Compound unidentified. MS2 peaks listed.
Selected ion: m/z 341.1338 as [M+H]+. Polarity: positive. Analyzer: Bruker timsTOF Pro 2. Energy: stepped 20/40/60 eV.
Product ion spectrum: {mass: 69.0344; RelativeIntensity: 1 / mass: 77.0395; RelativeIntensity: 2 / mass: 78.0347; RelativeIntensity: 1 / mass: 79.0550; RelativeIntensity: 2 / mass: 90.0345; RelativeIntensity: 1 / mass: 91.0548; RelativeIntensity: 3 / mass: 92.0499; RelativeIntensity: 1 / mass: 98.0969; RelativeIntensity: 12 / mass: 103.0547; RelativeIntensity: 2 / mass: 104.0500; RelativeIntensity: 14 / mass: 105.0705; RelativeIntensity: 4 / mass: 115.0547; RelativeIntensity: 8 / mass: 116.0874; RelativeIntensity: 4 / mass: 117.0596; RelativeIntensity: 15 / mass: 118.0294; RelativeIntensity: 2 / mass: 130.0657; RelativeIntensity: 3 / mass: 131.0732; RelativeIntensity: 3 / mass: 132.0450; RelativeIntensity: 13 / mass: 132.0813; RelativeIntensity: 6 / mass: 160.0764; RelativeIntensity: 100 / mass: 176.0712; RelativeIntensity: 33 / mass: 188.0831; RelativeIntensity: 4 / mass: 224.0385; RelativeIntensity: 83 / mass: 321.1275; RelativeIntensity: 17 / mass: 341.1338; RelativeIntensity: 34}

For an [M+H]+ ion, the uncharged species has mass 341.1338 - 1.0073 = 340.1265 Da.
Even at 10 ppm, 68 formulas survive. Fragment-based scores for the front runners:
C16H19ClF2N4 -0.3 ppm, 90%
C14H15F3N6O +1.7 ppm, 100%
C16H21FN2O3S +2.4 ppm, 100%
C17H14F2N6 +5.1 ppm, 90%
NOTE: C16H21FN2O3S and C14H15F3N6O tie on coverage -> reporting C16H21FN2O3S (+2.4 ppm, RDBE 7)
Identify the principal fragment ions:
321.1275 C16H21N2O3S+, loss of hydrogen fluoride (FH)
224.0385 C10H10NO3S+, loss of C6H12FN
132.0813 C9H10N+, loss of C7H12FNO3S
117.0596 C5H11NS+, loss of C11H11FNO3
116.0874 C6H11FN+, loss of C10H11NO3S
115.0547 C9H7+, loss of C7H15FN2O3S
104.0500 C7H6N+, loss of C9H16FNO3S
98.0969 C6H12N+, loss of C10H10FNO3S
Suggested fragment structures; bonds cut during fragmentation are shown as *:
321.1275 *C1(C)CCCN(S(=O)(=O)c2ccc(N3CCCC3=O)cc2)C1
224.0385 *S(=O)(=O)c1ccc(N2CCCC2=O)cc1
116.0874 *N1CCCC(C)(F)C1
98.0969 *N1CCCC(*)(C)C1
The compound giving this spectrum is 1-{4-[(3-fluoro-3-methylpiperidin-1-yl)sulfonyl]phenyl}pyrrolidin-2-one, C16H21FN2O3S, SMILES C1(C)(F)CCCN(S(=O)(=O)c2ccc(N3CCCC3=O)cc2)C1.
Remember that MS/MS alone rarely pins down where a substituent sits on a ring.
